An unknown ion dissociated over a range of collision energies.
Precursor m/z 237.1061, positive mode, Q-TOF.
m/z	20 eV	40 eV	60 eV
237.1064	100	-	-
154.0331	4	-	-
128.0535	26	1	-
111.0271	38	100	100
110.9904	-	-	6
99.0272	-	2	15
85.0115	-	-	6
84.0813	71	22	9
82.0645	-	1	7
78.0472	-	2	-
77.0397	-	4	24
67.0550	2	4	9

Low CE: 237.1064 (C12H17N2OS+) most intense. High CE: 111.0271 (C6H7S+) most intense.
ADDUCT	[M+H-CH3OH]+
FRAGMENTS	128.0535 C6H10NS+; 111.0271 C6H7S+; 99.0272 C5H7S+; 84.0813 C5H10N+
FORMULA	C13H20N2O2S
SMILES	COC1(CNC(=O)NCCc2ccsc2)CCC1
